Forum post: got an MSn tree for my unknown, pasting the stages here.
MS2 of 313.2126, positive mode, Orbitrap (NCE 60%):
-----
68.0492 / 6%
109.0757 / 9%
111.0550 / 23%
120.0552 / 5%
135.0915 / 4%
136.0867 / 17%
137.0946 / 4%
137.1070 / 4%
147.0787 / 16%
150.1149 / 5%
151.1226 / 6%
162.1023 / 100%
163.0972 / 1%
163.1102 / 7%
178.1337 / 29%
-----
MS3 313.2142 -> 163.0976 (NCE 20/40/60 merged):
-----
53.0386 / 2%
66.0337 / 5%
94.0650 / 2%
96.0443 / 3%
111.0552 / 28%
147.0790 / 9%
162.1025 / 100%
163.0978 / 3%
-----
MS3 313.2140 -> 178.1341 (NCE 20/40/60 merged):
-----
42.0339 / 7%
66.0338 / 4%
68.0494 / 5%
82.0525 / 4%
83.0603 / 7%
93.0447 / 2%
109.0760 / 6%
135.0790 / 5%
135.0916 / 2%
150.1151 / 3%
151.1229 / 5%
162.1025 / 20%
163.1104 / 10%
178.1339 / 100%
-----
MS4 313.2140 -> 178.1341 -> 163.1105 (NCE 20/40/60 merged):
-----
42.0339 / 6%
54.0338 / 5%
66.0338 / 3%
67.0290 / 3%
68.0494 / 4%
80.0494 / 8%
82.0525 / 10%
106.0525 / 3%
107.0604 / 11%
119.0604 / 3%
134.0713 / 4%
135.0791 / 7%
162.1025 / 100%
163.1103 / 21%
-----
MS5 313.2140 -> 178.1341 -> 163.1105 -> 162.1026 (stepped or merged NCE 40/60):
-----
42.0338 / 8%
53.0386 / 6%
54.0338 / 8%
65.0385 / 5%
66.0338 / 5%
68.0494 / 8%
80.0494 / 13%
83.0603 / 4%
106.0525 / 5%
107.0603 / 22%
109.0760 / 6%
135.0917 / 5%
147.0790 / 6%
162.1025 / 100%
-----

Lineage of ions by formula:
C17H25N6+ -(C9H14N2)-> C8H11N4+
C17H25N6+ -(C7H9N3)-> C10H16N3+ -(CH3)-> C9H13N3+ -(H)-> C9H12N3+
Which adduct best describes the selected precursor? [M+H]+. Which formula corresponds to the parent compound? C17H24N6. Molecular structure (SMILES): Cc1cnc(N2CCN(c3cc(C)nc(C(C)C)n3)CC2)nc1.
